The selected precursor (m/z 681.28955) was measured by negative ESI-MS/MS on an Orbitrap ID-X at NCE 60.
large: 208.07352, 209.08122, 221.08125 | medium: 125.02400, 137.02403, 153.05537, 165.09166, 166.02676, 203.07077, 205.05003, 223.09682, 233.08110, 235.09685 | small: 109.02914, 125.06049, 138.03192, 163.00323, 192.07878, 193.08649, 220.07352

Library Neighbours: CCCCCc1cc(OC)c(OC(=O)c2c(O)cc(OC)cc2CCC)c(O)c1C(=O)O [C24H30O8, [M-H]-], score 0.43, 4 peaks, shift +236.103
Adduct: [M-H]-
Formula: C37H46O12
Rdbe: 15
Groups: ketone, phenol, methoxy, benzene ring
Smiles: CCCC(=O)c1c(O)c(Cc2c(O)c(Cc3c(O)c(C)c(OC)c(C(=O)CCC)c3O)c(O)c(C(=O)C(C)CC)c2O)c(O)c(C)c1OC
Name: Agrimol B
